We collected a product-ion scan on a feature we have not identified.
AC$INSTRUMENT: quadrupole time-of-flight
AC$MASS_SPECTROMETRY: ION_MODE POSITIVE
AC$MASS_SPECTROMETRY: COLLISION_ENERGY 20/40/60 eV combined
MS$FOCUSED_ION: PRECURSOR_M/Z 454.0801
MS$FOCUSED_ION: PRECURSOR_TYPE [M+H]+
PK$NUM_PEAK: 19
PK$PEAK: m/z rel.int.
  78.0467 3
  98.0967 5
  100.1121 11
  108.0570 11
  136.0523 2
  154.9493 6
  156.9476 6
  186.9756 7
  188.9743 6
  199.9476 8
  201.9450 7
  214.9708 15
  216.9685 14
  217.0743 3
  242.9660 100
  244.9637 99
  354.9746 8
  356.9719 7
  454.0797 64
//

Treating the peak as [M+H]+ leaves a neutral of 454.0801 - 1.0073 = 453.0728 Da.
The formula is C19H24BrN3O3S (+1.4 ppm, RDBE 9).
Fragment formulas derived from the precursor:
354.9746 C13H12BrN2O3S+, loss of C6H13N
242.9660 C9H8BrO3+, loss of C10H17N3S
214.9708 C8H8BrO2+, loss of C11H17N3OS
186.9756 C7H8BrO+, loss of C12H17N3O2S
154.9493 C6H4Br+, loss of C13H21N3O3S
100.1121 C6H14N+, loss of C13H11BrN2O3S
98.0967 C6H12N+, loss of C13H13BrN2O3S
Identified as COc1cc(C(=O)Nc2nc(CN3CCCC(C)C3)cs2)cc(OC)c1Br (molecular formula C19H24BrN3O3S).
